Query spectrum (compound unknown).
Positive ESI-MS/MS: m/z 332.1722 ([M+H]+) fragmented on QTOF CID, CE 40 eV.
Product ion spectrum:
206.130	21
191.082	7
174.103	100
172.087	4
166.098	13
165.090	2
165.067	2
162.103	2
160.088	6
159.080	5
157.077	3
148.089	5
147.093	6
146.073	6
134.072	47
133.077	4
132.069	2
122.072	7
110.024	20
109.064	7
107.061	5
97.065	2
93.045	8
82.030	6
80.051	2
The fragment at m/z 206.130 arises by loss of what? C5H6N2O2
Give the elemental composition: C16H21N5O3
In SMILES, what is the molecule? COC1CC(CNC(=O)c2cc(C)no2)N(c2cc(C)ncn2)C1
